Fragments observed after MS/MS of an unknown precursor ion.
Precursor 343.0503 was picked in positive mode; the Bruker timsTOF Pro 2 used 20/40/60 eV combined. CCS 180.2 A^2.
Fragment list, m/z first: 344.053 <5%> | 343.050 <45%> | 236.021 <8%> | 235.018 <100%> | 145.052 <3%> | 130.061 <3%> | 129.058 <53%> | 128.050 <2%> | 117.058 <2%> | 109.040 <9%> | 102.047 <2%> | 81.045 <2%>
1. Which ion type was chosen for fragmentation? [M+H]+
2. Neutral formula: C15H10N4O4S
3. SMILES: O=S(=O)(Nc1nnc(-c2ccco2)o1)c1cccc2ncccc12
